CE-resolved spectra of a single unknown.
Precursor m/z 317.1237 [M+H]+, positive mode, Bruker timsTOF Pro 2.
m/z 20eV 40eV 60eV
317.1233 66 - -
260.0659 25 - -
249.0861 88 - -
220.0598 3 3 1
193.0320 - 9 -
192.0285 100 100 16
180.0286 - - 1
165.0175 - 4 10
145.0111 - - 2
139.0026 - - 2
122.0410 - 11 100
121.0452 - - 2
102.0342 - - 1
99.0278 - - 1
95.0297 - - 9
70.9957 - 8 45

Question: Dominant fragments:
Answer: 249.0861 C13H14FN2S+; 192.0285 C10H7FNS+
Question: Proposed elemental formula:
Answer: C16H17FN4S
Question: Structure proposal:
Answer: CC(Cn1cccn1)NCc1csc(-c2ccc(F)cc2)n1
Question: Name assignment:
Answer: {[2-(4-fluorophenyl)-1,3-thiazol-4-yl]methyl}[1-(1H-pyrazol-1-yl)propan-2-yl]amine
